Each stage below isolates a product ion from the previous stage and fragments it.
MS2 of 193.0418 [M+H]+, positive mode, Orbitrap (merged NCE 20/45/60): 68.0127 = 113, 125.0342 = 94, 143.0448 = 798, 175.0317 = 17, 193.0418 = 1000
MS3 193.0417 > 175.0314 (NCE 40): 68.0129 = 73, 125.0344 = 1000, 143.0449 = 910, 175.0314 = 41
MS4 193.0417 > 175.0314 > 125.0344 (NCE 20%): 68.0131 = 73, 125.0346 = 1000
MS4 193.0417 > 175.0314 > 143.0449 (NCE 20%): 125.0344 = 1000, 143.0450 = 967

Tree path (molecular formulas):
C6H7F2N2O3+ -(H2O)-> C6H5F2N2O2+ -(CF2)-> C5H5N2O2+
formula	C6H6F2N2O3
smiles	Cn1nc(C(=O)O)cc1OC(F)F
